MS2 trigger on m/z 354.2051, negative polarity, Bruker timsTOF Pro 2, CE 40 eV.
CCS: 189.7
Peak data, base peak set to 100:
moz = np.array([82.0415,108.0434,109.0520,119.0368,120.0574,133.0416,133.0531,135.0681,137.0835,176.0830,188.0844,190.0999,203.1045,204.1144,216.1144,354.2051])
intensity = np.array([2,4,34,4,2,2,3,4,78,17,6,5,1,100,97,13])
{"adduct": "[M-H]-", "neutral_mass": "355.2121", "fragments": "216.1144 C12H14N3O-; 204.1144 C11H14N3O-; 137.0835 C6H9N4-", "formula": "C18H25N7O", "rdbe": "10", "smiles": "CCNc1nccnc1N1CCC(c2cc(O)nc(N3CCCC3)n2)C1", "name": "6-{1-[3-(ethylamino)pyrazin-2-yl]pyrrolidin-3-yl}-2-(pyrrolidin-1-yl)pyrimidin-4-ol"}
